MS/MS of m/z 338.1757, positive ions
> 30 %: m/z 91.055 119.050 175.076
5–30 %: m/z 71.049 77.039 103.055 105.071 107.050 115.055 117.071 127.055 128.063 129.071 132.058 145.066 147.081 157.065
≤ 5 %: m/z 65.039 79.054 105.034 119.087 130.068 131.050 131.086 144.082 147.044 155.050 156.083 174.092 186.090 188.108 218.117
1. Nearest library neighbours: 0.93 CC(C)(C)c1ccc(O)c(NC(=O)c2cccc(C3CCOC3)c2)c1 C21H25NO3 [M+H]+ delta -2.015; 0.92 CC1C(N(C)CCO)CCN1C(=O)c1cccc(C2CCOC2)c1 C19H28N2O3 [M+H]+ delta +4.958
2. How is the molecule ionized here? [M+H]+
3. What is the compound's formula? C21H23NO3
4. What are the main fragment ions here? 175.076 C11H11O2+, 119.050 C8H7O+, 91.055 C7H7+
5. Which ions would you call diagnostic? 91.055 = benzyl/tropylium
6. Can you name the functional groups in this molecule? amide; benzene ring; morpholine
7. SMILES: C1(c2ccccc2)COCCN1C(=O)c1cccc(C2CCOC2)c1
8. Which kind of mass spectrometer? Bruker timsTOF Pro 2
9. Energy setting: 60 eV
10. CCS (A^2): 181.6
